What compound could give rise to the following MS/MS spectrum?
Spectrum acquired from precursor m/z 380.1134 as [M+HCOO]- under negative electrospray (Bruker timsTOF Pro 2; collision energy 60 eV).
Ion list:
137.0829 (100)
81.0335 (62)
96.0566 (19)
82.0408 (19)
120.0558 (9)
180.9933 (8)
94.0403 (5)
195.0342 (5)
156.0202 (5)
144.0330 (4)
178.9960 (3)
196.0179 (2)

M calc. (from [M+HCOO]-): 380.1134 - 44.9982 = 335.1152 Da
Of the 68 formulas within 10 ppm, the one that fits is C15H18ClN5O2 (+0.9 ppm, RDBE 9).
Subformula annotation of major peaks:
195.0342 C9H8ClN2O-, loss of C7H11N3O3
137.0829 C6H9N4-, loss of C10H10ClNO4
120.0558 C6H6N3-, loss of C10H13ClN2O4
96.0566 C4H6N3-, loss of C12H13ClN2O4
94.0403 C4H4N3-, loss of C12H15ClN2O4
82.0408 C3H4N3-, loss of C13H15ClN2O4
81.0335 C5H5O-, loss of C11H14ClN5O3
The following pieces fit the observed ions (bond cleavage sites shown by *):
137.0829 *NC1CCc2ncnn2C1
120.0558 *C1CCc2ncnn2C1
Confirmed: COc1cc(Cl)ccc1CNC(=O)NC1CCc2ncnn2C1 (C15H18ClN5O2).
